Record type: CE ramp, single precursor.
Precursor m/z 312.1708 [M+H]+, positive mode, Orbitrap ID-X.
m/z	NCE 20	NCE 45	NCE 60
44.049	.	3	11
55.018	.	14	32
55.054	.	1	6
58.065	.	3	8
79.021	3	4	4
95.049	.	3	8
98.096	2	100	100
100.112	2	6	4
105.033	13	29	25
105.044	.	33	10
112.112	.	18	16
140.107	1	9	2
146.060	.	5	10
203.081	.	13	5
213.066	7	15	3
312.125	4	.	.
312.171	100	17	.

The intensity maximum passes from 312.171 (C18H22N3O2+) at low energy to 98.096 (C6H12N+) at high energy.
fragments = 213.066 C12H9N2O2+, 203.081 C11H11N2O2+, 112.112 C7H14N+, 98.096 C6H12N+, 55.018 C3H3O+, 44.049 C2H6N+
formula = C18H21N3O2
smiles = O=C(Cn1cnc(-c2ccccc2)cc1=O)N1CCCCCC1
